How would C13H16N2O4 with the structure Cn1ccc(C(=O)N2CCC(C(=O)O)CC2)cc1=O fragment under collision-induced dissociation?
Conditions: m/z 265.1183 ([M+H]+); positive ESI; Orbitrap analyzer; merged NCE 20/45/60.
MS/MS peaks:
(265.1178;1000) = C13H17N2O4+
(136.0389;754) = C7H6NO2+
(80.0491;437) = C5H6N+
(110.0596;341) = C6H8NO+
(126.0545;139) = C6H8NO2+
(82.0647;101) = C5H8N+
(96.0440;81) = C5H6NO+
(42.0337;78) = C2H4N+
(108.0440;75) = C6H6NO+
(138.0546;73) = C7H8NO2+
(125.0149;69)
(177.0656;66) = C9H9N2O2+
(219.1124;63) = C12H15N2O2+
